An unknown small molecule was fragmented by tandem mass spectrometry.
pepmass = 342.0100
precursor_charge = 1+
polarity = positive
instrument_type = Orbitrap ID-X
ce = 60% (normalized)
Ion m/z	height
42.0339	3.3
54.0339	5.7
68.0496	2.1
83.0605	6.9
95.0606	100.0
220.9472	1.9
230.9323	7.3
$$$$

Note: [M+H]+ assumed; M = 342.0100 - 1.0073 = 341.0027 Da.
The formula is C12H12IN3O (+0.6 ppm, RDBE 8).
Explaining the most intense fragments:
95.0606 C5H7N2+, loss of C7H6INO
83.0605 C4H7N2+, loss of C8H6INO
42.0339 C2H4N+, loss of C10H9IN2O
Fragment-to-structure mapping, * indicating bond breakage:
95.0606 *Cc1cnn(C)c1
83.0605 *c1cnn(C)c1
Answer: C12H12IN3O, Cn1cc(CNC(=O)c2cccc(I)c2)cn1
